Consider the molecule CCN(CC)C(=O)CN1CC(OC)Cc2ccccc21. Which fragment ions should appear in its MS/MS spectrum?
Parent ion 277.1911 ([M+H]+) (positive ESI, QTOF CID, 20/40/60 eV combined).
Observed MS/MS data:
strong (>30%): 176.1078 [C11H14NO+] 144.0815 [C10H10N+]
medium (5-30%): 277.1912 [C16H25N2O2+] 245.1653 [C15H21N2O+] 146.0971 [C10H12N+] 130.0659 [C9H8N+] 118.0663 [C8H8N+] 91.0548 [C7H7+]
